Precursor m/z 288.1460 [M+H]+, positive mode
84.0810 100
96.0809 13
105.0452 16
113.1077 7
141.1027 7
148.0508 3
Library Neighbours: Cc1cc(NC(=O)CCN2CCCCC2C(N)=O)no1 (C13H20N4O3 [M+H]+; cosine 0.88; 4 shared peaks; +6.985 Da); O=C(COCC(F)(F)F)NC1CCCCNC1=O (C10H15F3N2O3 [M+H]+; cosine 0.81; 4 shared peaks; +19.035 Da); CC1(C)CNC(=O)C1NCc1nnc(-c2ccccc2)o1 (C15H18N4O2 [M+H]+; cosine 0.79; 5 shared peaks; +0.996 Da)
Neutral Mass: 287.1382
Formula: C14H17N5O2
Fragments: 141.1027 C7H13N2O+; 113.1077 C6H13N2+; 96.0809 C6H10N+; 84.0810 C5H10N+
Diagnostic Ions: 84.0810 = tetrahydropyridinium (piperidine type)
Groups: amide, tertiary amine, pyridine, piperidine
Smiles: NC(=O)C1CCCCN1Cc1nc(-c2cccnc2)no1
Instrument: Bruker timsTOF Pro 2
Collision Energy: 40 eV
Ccs: 170.0
